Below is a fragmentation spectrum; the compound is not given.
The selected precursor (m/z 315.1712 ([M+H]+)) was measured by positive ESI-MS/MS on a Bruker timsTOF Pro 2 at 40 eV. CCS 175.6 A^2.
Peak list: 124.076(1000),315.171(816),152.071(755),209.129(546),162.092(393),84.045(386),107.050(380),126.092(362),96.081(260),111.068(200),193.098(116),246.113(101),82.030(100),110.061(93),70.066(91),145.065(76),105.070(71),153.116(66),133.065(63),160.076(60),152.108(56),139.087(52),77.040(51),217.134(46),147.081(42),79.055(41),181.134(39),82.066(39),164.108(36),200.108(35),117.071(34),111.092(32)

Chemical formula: C18H22N2O3. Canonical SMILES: O=C(c1oc(C(C)C)nc1C)N1Cc2ccccc2OC(C)C1.
